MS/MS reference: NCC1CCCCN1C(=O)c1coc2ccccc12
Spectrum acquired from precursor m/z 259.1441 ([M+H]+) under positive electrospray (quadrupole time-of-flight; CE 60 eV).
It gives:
79.054 3 C6H7+
89.039 100 C7H5+
117.034 15 C8H5O+
145.029 98 C9H5O2+
